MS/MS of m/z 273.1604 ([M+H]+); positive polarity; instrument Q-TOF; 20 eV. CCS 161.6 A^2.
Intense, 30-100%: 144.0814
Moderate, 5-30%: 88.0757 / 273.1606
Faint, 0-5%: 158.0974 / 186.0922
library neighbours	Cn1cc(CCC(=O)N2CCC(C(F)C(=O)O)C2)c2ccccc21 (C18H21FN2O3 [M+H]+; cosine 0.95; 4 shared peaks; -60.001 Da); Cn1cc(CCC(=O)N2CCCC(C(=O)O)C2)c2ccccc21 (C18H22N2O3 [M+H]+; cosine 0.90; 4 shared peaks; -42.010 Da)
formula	C16H20N2O2
precursor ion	C16H21N2O2+
groups	amide; benzene ring; indole; morpholine
smiles	Cn1cc(CCC(=O)N2CCOCC2)c2ccccc21
name	3-(1-methyl-1H-indol-3-yl)-1-(morpholin-4-yl)propan-1-one
